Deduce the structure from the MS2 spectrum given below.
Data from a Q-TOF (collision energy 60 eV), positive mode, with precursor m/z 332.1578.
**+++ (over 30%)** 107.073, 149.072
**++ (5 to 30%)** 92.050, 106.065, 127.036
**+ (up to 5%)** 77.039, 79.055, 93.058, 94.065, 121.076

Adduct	[M+H]+
Neutral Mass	331.1496
Precursor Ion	C18H20F2N3O+
Fragments	149.072 C8H9N2O+, 107.073 C7H9N+, 106.065 C7H8N+
Formula	C18H19F2N3O
Rdbe	10
Groups	urea, benzene ring, pyridine, aryl fluoride
Smiles	c1(F)ccc(CN(C(=O)NCc2ccc(C)nc2)C2CC2)c(F)c1
